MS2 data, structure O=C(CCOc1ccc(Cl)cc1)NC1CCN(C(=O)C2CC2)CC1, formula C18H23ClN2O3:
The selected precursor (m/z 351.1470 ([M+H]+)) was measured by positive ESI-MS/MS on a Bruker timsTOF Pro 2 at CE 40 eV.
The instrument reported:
84.0815 <100> (C5H10N+) | 101.1077 <10> (C5H13N2+) | 110.0606 <8> (C6H8NO+) | 141.0107 <19> (C7H6ClO+) | 152.1078 <23> (C9H14NO+) | 183.0211 <15> (C9H8ClO2+) | 266.0945 <14> (C14H17ClNO2+) | 283.1214 <47> (C14H20ClN2O2+)
